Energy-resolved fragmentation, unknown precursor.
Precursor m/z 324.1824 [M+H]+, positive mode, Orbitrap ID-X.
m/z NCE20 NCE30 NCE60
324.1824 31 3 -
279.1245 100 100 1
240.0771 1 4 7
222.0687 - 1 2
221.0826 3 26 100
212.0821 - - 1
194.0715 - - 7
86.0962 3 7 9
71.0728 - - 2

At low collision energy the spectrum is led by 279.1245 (C16H15N4O+); at high energy, 221.0826 (C13H9N4+) takes over.
Which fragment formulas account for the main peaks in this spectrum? 279.1245 C16H15N4O+; 221.0826 C13H9N4+
Determine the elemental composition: C18H21N5O
What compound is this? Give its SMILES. CC(CN(C)C)NC(=O)c1cccc2[nH]c(-c3ccncc3)nc12
